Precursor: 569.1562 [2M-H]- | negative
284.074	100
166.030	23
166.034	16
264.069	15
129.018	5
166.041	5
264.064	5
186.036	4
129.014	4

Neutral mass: 285.0813. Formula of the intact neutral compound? C13H13F2NO4. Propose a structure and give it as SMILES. O=C(COc1ccc(F)cc1F)NC1CC(C(=O)O)C1. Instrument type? Bruker timsTOF Pro 2. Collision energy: stepped 20/40/60 eV. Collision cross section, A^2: 226.3.
